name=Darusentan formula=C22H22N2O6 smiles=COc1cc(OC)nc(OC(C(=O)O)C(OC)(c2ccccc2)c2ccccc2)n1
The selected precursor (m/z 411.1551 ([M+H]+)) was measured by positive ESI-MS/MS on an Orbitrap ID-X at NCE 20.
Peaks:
         m/z            I   assignment
    157.0610          999    C6H9N2O3+
    179.0860           99      C14H11+
    335.1396          713  C20H19N2O3+
    361.1188          187  C21H17N2O4+
    379.1295           45  C21H19N2O5+
